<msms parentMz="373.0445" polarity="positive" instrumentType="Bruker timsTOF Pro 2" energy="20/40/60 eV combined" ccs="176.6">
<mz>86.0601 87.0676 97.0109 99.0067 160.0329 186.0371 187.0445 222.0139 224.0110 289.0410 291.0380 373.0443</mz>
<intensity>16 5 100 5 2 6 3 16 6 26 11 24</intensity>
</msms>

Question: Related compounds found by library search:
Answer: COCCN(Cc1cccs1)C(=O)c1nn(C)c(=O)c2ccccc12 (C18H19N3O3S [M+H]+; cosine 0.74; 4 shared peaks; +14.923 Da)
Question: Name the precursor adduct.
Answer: [M+H]+
Question: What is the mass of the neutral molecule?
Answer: 372.0369
Question: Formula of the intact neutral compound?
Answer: C15H17ClN2O3S2
Question: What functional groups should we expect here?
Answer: aniline nitrogen; sulfonamide; benzene ring; morpholine; thiophene; aryl chloride
Question: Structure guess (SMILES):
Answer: O=S(=O)(c1cc(NCc2cccs2)ccc1Cl)N1CCOCC1
